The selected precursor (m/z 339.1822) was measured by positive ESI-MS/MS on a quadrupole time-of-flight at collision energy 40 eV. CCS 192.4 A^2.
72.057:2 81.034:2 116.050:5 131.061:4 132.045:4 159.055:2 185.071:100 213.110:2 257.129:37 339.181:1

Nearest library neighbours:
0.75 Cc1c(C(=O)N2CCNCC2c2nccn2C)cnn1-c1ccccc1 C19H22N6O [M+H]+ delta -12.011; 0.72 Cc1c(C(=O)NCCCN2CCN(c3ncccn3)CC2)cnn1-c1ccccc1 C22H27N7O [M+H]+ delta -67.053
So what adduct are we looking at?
[M+H]+
Possible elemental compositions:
C12H22N10S (-0.1 ppm), C19H22N4O2 (+1.9 ppm), C17H21F3N4 (+9.1 ppm), C19H27FO2S (+9.9 ppm); 39 CHNOPSFCl formulas within 10 ppm
What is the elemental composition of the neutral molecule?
C19H22N4O2
Formula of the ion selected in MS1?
C19H23N4O2+
Detected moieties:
benzene ring, imidazole
Molecule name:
5-(3-ethoxycyclobutyl)-3-{3-[(2-methyl-1H-imidazol-1-yl)methyl]phenyl}-1,2,4-oxadiazole
Write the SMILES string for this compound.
CCOC1CC(c2nc(-c3cccc(Cn4ccnc4C)c3)no2)C1
